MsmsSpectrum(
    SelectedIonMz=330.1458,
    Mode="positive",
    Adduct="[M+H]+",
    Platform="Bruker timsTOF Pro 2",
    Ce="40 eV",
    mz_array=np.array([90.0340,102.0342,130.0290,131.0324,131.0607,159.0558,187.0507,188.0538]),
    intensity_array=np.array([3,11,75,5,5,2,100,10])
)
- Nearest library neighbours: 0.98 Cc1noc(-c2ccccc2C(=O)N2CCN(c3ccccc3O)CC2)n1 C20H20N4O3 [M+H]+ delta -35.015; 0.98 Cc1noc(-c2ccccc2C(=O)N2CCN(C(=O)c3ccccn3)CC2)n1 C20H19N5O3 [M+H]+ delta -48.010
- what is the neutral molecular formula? C17H19N3O4
- Sum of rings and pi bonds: 10
- Can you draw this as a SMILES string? Cc1noc(-c2ccccc2C(=O)NCC2OC(=O)CC2(C)C)n1
